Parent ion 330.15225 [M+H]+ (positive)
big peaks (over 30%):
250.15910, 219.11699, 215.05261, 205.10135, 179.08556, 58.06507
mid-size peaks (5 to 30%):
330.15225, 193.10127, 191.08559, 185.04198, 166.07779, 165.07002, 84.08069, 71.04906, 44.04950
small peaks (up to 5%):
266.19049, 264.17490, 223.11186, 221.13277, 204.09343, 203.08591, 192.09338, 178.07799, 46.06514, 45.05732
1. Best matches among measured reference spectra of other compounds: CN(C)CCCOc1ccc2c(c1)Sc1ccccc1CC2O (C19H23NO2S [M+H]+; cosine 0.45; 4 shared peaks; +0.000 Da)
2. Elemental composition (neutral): C19H23NO2S
3. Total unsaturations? 9
4. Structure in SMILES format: CN(C)CCCC1c2ccccc2-c2ccccc2CS1(=O)=O
5. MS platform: Orbitrap ID-X
6. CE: NCE 45
